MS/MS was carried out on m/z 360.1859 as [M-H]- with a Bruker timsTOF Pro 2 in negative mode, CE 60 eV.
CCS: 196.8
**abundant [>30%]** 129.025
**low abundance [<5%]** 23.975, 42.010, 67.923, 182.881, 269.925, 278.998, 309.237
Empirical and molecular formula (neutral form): C18H27N5OS. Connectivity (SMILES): CCn1nnnc1SCCC(=O)Nc1c(C(C)C)cccc1C(C)C.
